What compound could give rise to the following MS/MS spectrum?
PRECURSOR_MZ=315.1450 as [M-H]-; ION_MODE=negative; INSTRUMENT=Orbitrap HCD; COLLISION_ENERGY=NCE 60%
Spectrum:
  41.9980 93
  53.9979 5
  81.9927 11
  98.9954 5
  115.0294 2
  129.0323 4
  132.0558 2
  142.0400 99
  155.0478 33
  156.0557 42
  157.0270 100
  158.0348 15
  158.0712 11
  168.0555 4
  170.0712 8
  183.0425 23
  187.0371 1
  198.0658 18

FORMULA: C16H20N4O3
SMILES: CC1Nc2cc(C#N)ccc2NC(=O)C1NC(=O)OC(C)(C)C
